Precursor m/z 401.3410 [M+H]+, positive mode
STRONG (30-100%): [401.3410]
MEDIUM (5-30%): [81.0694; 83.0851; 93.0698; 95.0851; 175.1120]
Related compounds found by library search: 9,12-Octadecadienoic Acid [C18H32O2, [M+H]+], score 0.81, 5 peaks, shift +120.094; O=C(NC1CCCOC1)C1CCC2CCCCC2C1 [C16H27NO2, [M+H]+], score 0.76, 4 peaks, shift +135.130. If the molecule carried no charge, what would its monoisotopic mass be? 400.3341. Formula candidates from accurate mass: C27H44O2 (-1.0 ppm), C20H44N6S (-2.7 ppm), C20H41FN6O (+2.8 ppm); 5 CHNOPSFCl formulas within 5 ppm. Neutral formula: C27H44O2. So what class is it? Steroids and steroid derivatives. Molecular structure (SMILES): CC(C)CCCC(C)C1CCC2C3C(=O)C=C4CC(O)CCC4(C)C3CCC12C. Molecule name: 7-Ketocholesterol. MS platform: Orbitrap ID-X. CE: NCE 20/45/60 merged.
